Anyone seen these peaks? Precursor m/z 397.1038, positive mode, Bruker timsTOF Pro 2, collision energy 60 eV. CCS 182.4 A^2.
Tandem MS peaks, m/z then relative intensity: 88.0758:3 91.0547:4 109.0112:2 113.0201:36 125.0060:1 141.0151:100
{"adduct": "[M+H]+", "formula": "C18H18F2N2O4S", "fragments": "141.0151 C7H3F2O+, 113.0201 C6H3F2+, 91.0547 C7H7+, 88.0758 C4H10NO+", "rdbe": "10", "smiles": "c1cccc(S(=O)(=O)N2CCOCC2)c1CNC(=O)c1cc(F)ccc1F"}
